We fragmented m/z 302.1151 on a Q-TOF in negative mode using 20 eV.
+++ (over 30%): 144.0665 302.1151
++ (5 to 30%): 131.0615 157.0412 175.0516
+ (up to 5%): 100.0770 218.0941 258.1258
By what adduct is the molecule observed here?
[M-H]-
Mass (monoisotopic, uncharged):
303.1219
Annotate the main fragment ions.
258.1258 C14H16N3O2-; 157.0412 C9H5N2O-; 144.0665 C6H10NO3-; 131.0615 C8H7N2-
Top-ranked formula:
C15H17N3O4
Q: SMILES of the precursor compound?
C(=O)(O)CC1CN(C(=O)Cc2cn3ccccc3n2)CCO1
Putative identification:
2-[4-(2-{imidazo[1,2-a]pyridin-2-yl}acetyl)morpholin-2-yl]acetic acid
